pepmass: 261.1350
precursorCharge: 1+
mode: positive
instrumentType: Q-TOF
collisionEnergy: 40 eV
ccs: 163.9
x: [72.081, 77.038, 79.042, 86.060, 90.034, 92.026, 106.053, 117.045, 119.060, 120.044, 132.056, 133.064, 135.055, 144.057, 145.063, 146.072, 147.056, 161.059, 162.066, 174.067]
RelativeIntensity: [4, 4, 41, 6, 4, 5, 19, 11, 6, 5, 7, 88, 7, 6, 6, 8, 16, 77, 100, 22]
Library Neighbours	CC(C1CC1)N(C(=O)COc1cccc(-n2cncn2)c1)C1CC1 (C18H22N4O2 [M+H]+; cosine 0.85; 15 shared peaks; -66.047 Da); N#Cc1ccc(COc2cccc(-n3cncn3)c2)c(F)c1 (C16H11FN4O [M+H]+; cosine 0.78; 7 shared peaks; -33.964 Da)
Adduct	[M+H]+
Neutral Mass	260.1273
Formula	C13H16N4O2
Fragments	174.067 C9H8N3O+, 162.066 C8H8N3O+, 161.059 C10H9O2+, 146.072 C8H8N3+, 132.056 C7H6N3+
Smiles	c1ccc(OCC(=O)NCCC)cc1-n1cncn1
